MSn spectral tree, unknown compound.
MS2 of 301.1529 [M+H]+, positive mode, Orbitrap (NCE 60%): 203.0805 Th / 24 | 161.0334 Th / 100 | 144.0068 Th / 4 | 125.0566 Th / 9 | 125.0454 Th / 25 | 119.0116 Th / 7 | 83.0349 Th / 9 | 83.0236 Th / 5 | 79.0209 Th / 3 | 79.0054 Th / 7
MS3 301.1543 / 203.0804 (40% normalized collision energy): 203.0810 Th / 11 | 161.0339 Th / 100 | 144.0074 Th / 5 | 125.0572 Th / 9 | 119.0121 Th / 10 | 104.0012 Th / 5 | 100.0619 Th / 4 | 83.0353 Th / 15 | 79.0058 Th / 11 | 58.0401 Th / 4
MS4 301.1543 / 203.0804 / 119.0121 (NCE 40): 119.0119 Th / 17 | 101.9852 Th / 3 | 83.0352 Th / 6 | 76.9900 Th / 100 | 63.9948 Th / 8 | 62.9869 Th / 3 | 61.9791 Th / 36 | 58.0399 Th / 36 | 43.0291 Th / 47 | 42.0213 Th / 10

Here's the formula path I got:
C12H22ClN6O+, minus C6H10O gives C6H12ClN6+
1. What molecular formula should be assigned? C12H21ClN6O
2. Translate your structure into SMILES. Clc1nc(NC(C)C)nc(N(CCCC)NC(C)=O)n1
3. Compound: Acetic acid N'-butyl-N'-(4-chloro-6-isopropylamino-[1,3,5]triazin-2-yl)-hydrazide
